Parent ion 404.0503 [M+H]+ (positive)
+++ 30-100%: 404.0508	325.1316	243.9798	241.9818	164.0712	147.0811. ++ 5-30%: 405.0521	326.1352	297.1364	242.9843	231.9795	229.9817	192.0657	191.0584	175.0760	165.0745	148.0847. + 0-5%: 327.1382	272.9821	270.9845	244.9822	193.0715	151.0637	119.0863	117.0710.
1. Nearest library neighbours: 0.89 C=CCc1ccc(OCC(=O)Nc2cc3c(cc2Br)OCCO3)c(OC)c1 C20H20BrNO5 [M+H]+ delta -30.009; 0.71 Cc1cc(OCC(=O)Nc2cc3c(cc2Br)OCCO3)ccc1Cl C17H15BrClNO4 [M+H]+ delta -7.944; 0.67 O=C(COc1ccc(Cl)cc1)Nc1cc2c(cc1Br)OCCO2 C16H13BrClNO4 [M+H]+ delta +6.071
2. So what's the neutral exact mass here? 403.0419
3. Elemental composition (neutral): C19H18BrNO4
4. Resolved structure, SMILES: O=C(COc1ccc2c(c1)CCC2)Nc1cc2c(cc1Br)OCCO2
5. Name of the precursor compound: N-(7-bromo-2,3-dihydro-1,4-benzodioxin-6-yl)-2-(2,3-dihydro-1H-inden-5-yloxy)acetamide
6. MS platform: Bruker timsTOF Pro 2
7. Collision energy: 20 eV
8. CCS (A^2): 191.3
